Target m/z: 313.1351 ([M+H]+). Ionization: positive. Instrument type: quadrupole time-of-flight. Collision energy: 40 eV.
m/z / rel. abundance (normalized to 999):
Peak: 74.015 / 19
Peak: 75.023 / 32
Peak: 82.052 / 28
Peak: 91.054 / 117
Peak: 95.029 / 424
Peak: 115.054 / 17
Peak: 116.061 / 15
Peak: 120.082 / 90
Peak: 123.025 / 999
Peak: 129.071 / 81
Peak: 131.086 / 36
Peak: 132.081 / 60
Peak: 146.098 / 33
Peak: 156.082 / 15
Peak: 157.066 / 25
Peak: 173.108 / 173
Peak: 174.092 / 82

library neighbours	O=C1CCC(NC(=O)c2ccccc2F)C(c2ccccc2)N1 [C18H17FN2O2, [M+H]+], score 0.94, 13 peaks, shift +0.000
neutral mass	312.1274
candidate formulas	C18H17FN2O2 (+1.3 ppm), C10H16N8O4 (-5.2 ppm), C14H26Cl2O3 (+6.2 ppm), C11H22F2N4S2 (+7.8 ppm), C11H22FN2O5P (+8.9 ppm); 40 CHNOPSFCl formulas within 10 ppm
formula	C18H17FN2O2
smiles	C1(=O)CCC(NC(=O)c2cccc(F)c2)C(c2ccccc2)N1
